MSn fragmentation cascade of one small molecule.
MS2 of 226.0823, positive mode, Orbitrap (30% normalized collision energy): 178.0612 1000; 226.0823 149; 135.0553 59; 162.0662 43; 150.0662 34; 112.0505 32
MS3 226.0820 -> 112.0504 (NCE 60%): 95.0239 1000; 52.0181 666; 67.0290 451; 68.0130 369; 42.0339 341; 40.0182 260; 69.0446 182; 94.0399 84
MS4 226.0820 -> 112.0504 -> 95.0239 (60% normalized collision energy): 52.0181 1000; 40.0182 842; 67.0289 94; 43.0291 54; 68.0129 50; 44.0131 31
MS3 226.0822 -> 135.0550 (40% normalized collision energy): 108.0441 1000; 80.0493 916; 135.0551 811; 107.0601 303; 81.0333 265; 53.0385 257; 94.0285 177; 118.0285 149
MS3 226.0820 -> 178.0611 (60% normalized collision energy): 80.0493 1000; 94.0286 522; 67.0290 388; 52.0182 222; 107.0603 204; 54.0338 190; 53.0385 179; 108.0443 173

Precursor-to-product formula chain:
C9H12N3O4+ -(C5H6O3)-> C4H6N3O+ -(H3N)-> C4H3N2O+
C9H12N3O4+ -(C2H5NO3)-> C7H7N2O+
C9H12N3O4+ -(CH4O2)-> C8H8N3O2+
1. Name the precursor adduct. [M+H]+
2. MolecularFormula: C9H11N3O4
3. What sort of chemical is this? Ethers
4. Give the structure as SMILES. N=c1ccn2c(n1)OC1C(O)C(CO)OC12
